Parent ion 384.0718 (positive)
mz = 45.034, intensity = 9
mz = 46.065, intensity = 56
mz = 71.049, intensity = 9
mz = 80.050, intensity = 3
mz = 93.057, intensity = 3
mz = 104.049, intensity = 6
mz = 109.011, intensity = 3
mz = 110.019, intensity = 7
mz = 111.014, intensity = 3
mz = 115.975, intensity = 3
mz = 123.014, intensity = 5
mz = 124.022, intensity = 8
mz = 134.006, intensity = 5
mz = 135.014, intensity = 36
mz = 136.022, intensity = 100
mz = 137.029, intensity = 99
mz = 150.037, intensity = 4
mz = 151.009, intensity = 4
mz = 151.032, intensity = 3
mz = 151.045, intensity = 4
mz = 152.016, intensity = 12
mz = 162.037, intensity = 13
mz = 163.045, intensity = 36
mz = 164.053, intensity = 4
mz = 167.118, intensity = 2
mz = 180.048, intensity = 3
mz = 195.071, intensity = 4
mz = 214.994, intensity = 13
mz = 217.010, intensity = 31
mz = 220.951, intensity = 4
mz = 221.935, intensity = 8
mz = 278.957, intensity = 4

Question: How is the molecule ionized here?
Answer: [M+H]+
Question: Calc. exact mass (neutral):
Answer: 383.0643
Question: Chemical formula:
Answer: C12H21N3O5S3
Question: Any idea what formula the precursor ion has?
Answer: C12H22N3O5S3+
Question: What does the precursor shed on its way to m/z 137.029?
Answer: C5H15N2O5S2
Question: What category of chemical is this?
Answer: Organoheterocyclic compounds > Thienothiazines
Question: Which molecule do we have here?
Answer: Brinzolamide
Question: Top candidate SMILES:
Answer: CCNC1CN(CCCOC)S(=O)(=O)c2sc(S(N)(=O)=O)cc21
Question: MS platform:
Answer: Orbitrap ID-X
Question: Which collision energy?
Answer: 60% (normalized)
